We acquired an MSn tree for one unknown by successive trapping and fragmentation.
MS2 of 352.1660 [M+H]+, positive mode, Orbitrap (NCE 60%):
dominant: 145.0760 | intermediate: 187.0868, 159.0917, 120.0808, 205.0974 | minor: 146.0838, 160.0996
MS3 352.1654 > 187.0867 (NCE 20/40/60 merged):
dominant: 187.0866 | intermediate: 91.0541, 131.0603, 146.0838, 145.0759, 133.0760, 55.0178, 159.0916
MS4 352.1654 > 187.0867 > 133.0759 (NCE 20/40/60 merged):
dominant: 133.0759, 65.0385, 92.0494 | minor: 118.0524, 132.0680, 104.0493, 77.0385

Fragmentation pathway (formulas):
C20H22N3O3+ -(C9H11NO2)-> C11H11N2O+ -(C3H2O)-> C8H9N2+
- Give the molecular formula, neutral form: C20H21N3O3
- Structure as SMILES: Cn1cnc2cc(CCC(=O)NC(Cc3ccccc3)C(=O)O)ccc21
